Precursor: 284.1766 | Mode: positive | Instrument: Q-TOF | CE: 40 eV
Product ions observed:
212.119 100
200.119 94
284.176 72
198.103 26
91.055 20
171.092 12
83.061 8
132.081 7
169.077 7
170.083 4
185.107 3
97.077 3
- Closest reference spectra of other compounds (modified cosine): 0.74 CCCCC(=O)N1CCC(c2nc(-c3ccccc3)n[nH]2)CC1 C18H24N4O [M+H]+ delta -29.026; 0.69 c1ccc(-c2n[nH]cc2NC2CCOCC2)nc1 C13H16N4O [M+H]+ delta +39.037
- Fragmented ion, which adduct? [M+H]+
- Calculate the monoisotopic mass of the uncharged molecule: 283.1685
- Identify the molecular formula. C17H21N3O
- Best-matching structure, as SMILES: CN(CC1CCOC1)c1ccnc(Cc2ccccc2)n1
